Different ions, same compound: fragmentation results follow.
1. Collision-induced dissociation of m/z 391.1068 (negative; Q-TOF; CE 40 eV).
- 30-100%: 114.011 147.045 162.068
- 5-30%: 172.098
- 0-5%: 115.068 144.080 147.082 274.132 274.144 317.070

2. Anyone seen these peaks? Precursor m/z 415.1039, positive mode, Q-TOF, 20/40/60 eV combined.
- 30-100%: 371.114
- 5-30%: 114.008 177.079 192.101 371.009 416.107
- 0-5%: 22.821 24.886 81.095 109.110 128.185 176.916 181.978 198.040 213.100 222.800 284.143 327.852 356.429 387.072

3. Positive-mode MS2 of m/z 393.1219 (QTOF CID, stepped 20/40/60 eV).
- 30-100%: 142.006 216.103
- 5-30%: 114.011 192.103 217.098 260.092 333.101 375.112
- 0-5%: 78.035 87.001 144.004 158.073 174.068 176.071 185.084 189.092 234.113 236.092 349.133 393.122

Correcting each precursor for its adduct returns 392.1141 from 391.1068 as [M-H]-; 392.1147 from 415.1039 as [M+Na]+; 392.1146 from 393.1219 as [M+H]+.
Q: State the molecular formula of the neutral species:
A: C19H21ClN2O5
Q: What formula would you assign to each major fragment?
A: from the [M-H]- precursor, 317.070 C16H14ClN2O3-; 147.082 C10H11O-; 147.045 C9H7O2-; 114.011 C5H5ClN-
Q: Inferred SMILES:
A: Cn1cc(Cl)cc1C(=O)N1CCc2cc(OC)c(OC)cc2C1CC(=O)O
Q: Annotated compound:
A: 2-[2-(4-chloro-1-methyl-1H-pyrrole-2-carbonyl)-6,7-dimethoxy-1,2,3,4-tetrahydroisoquinolin-1-yl]acetic acid
